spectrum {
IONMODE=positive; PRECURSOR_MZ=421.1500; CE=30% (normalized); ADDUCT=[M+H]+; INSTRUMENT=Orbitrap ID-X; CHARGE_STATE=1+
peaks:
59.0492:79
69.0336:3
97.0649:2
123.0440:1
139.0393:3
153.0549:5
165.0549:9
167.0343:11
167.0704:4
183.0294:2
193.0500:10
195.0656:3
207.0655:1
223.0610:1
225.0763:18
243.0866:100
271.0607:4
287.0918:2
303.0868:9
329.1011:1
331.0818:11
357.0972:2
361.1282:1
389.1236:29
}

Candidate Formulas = C21H24O9 (+1.6 ppm), C19H29FO5S2 (-3.1 ppm), C15H26F2O11 (-3.8 ppm), C20H19F3N4O3 (+4.3 ppm); 100 CHNOPSFCl formulas within 5 ppm
Formula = C21H24O9
Rdbe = 10
Class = Organic oxygen compounds > Organooxygen compounds > Carbonyl compounds
Smiles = COC(=O)c1cc(OC)cc(OC)c1C(=O)c1coc(CC(C)OC)c(OC)c1=O
Name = methyl 3,5-dimethoxy-2-[5-methoxy-6-(2-methoxypropyl)-4-oxopyran-3-carbonyl]benzoate
